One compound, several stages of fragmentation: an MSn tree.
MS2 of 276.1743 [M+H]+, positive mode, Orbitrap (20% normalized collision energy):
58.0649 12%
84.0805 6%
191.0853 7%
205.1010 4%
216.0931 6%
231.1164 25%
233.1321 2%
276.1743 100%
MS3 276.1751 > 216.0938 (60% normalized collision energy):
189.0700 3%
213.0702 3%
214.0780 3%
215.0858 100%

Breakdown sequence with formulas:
C20H22N+ -(C3H10N)-> C17H12+
Empirical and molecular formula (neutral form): C20H21N. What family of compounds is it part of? Benzenoids > Dibenzocycloheptenes. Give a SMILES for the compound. c12ccccc1C(=CCCN(C)C)c1ccccc1C=C2. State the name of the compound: cyclobenzaprine.
